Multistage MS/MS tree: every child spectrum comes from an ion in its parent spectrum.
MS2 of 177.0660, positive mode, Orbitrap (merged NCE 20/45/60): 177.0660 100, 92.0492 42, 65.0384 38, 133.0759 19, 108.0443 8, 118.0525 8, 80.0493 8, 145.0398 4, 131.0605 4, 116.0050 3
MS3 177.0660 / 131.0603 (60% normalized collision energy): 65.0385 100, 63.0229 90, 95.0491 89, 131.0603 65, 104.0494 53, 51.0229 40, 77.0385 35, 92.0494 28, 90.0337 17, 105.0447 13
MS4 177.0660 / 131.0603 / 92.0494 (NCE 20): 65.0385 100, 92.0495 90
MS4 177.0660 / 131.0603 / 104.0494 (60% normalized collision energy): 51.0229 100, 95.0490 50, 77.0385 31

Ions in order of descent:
C9H9N2O2+, minus CH2O2 gives C8H7N2+, minus C2HN gives C6H6N+
C9H9N2O2+, minus CH2O2 gives C8H7N2+, minus CHN gives C7H6N+
{"adduct": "[M+H]+", "formula": "C9H8N2O2", "smiles": "Cc1[nH]nc2ccc(C(=O)O)cc12"}
